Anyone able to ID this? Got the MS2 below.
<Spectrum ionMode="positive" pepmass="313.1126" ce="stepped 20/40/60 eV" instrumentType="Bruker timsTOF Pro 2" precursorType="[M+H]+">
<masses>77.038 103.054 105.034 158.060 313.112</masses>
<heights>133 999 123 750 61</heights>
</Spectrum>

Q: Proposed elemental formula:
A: C16H16N4OS
Q: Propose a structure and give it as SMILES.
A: Cc1nnc(SCc2ncc(-c3ccccc3)o2)n1C1CC1
